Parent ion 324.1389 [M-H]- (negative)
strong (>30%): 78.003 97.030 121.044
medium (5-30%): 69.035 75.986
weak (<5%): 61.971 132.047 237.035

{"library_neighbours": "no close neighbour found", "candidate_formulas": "C15H23N3O3S (+0.5 ppm), C15H21ClFN5 (-2.4 ppm), C12H24FN3O4S (-3.0 ppm), C11H19N9OS (+8.8 ppm); 37 CHNOPSFCl formulas within 10 ppm", "formula": "C15H23N3O3S", "precursor_ion": "C15H22N3O3S-", "smiles": "CN(C)S(C)(=O)=NCc1ccc(NC(=O)C2(O)CCC2)cc1", "instrument": "Bruker timsTOF Pro 2", "collision_energy": "40 eV", "ccs": "182.7"}
